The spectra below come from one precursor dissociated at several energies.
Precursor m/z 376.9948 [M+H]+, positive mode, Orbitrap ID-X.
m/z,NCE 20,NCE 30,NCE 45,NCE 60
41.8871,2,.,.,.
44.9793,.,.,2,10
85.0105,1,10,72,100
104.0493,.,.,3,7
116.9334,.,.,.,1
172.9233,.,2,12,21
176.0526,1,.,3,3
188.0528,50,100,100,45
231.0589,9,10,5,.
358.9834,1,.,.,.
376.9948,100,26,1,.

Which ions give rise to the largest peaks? 188.0528 C11H10NS+; 172.9233 C5H2BrO2+. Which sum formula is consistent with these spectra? C16H13BrN2O2S. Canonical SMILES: O=C(NCCc1csc(-c2ccccc2)n1)c1ccc(Br)o1.
